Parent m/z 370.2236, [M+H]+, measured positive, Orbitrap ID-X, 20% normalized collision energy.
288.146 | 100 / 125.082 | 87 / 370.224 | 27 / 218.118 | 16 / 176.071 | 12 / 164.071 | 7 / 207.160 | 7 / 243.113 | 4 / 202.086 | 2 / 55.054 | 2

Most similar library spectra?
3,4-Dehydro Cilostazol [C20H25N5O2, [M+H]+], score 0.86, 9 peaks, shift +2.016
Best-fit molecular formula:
C20H27N5O2
Precursor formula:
C20H28N5O2+
Class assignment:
Quinolines and derivatives / Quinolones and derivatives
Predicted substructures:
lactam, benzene ring
Give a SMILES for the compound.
c1cc(OCCCCc2nnnn2C2CCCCC2)cc2c1NC(=O)CC2
Give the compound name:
cilostazol
